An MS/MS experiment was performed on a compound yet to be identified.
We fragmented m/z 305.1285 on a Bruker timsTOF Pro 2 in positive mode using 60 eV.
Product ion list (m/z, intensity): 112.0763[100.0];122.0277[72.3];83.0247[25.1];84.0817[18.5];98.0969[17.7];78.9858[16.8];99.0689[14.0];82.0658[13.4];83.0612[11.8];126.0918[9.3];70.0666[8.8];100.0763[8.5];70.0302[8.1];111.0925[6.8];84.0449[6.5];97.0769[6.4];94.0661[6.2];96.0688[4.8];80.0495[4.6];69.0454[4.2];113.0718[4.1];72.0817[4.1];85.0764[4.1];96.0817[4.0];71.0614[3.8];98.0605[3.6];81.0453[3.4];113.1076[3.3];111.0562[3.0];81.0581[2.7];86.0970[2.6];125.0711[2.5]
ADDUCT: [M+H]+
NEUTRAL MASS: 304.1205
PRECURSOR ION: C11H21N4O4S+
FRAGMENTS: 122.0277 C3H8NO2S+; 112.0763 C6H10NO+; 98.0969 C6H12N+; 84.0817 C5H10N+; 83.0612 C4H7N2+; 83.0247 C3H3N2O+; 82.0658 C5H8N+; 78.9858 CH3O2S+
DIAGNOSTIC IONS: 100.0763 = methylene-morpholinium
FORMULA: C11H20N4O4S
RDBE: 4
GROUPS: tertiary amine; sulfonamide; morpholine
SMILES: Cc1noc(C2CN(CCNS(C)(=O)=O)CC(C)O2)n1
